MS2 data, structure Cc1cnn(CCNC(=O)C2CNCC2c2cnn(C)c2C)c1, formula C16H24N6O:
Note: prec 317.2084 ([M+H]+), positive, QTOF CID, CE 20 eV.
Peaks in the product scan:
109.076 (13, C6H9N2+), 126.103 (15, C6H12N3+), 138.103 (11, C7H12N3+), 150.103 (17, C8H12N3+), 163.087 (4, C9H11N2O+), 192.114 (17, C10H14N3O+), 206.129 (10, C11H16N3O+), 218.130 (3, C12H16N3O+), 235.156 (28, C12H19N4O+), 288.182 (17, C15H22N5O+), 299.198 (6, C16H23N6+), 317.209 (100, C16H25N6O+)
